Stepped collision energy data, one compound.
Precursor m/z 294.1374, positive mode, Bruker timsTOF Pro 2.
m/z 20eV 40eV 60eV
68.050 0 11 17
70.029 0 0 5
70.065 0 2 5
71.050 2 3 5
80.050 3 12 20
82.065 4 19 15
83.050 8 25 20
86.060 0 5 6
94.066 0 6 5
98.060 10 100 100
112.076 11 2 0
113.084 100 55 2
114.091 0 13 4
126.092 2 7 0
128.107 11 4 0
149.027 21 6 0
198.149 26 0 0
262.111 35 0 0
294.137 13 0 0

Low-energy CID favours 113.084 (C6H11NO+), whereas high-energy CID favours 98.060 (C5H8NO+).
{"adduct": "[M+H]+", "formula": "C12H23NO5S", "smiles": "COCC1CC(OC)CN1S(=O)(=O)CC1CCOC1", "name": "(2S,4S)-4-methoxy-2-(methoxymethyl)-1-[(oxolan-3-yl)methanesulfonyl]pyrrolidine"}
